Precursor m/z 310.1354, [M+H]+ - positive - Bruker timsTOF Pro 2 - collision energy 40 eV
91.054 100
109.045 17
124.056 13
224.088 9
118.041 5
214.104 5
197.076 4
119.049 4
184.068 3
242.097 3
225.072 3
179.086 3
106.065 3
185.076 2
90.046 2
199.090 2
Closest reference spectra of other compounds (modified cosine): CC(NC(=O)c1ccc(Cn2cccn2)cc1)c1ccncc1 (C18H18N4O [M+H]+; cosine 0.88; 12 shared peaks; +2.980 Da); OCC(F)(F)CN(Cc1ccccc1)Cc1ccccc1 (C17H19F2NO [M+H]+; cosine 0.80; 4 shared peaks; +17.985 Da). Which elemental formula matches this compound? C18H16FN3O. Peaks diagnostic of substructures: 109.045 = fluorobenzyl, 91.054 = benzyl/tropylium. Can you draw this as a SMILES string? O=C(NCc1ccc(F)cc1)c1ccc(Cn2ccnc2)cc1.
